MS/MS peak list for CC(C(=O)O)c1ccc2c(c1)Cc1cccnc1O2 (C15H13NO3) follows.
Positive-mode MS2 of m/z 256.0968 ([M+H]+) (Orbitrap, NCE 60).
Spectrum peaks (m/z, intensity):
168.0808 30 C12H10N+
182.0965 20 C13H12N+
183.0679 113 C12H9NO+
196.0757 21 C13H10NO+
197.0835 111 C13H11NO+
210.0914 999 C14H12NO+
211.0992 177 C14H13NO+
224.0708 135 C14H10NO2+
241.0734 142 C14H11NO3+
256.0968 120 C15H14NO3+
